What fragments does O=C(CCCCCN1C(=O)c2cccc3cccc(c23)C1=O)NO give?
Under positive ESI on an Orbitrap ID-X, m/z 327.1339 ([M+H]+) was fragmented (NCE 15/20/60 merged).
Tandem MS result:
* <peak mz="79.054" i="6"/>
* <peak mz="96.081" i="17"/>
* <peak mz="155.049" i="7"/>
* <peak mz="170.060" i="6"/>
* <peak mz="180.044" i="79"/>
* <peak mz="198.055" i="34"/>
* <peak mz="210.055" i="23"/>
* <peak mz="228.065" i="15"/>
* <peak mz="266.118" i="12"/>
* <peak mz="276.102" i="13"/>
* <peak mz="294.112" i="100"/>
* <peak mz="327.134" i="8"/>
